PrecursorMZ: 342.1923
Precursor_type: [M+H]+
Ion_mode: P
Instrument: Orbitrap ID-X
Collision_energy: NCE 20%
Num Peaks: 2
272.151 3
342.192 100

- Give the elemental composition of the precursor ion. C18H24N5O2+
- Write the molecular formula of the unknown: C18H23N5O2
- Rings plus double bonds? 10
- Structural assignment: CC(C)C(=O)N1CCCN(C(=O)c2ccnc(-n3ccnc3)c2)CC1
